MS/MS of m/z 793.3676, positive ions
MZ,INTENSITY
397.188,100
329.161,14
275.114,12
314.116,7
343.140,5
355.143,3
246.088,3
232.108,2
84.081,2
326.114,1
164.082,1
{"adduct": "[2M+H]+", "neutral_mass": "396.1798", "formula": "C21H24N4O4", "fragments": "343.140 C17H19N4O4+, 329.161 C17H21N4O3+, 275.114 C13H15N4O3+", "smiles": "O=C(Nc1ccc(OCc2noc(C3CC3)n2)cc1)C1CC(=O)N(CC2CC2)C1", "instrument": "Bruker timsTOF Pro 2", "collision_energy": "40 eV", "ccs": "279.5"}
